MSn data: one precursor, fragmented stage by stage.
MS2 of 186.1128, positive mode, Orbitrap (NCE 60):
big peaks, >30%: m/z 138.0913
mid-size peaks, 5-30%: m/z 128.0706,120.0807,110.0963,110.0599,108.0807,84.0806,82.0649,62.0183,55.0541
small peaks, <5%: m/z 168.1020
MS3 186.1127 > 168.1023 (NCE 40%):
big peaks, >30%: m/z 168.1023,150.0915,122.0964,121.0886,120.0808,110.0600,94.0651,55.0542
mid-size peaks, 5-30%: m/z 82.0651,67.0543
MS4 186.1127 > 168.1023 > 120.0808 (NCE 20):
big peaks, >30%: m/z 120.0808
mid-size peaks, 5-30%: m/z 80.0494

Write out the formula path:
C9H16NO3+ -(H2O)-> C9H14NO2+ -(CH4O2)-> C8H10N+
Question: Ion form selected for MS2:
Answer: [M+H]+
Question: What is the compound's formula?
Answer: C9H15NO3
Question: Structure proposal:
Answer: N12CCC(CC1)C(=O)C2(CO)CO
Question: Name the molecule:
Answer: prima-1
